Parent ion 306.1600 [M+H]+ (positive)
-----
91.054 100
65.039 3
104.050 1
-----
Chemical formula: C19H19N3O
Label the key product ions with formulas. 91.054 C7H7+
Which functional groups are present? tertiary amine; benzene ring; pyrimidine
Output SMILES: [nH]1c(CN(C)Cc2ccccc2)cc(=O)nc1-c1ccccc1
MS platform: Orbitrap ID-X
Energy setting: NCE 60%
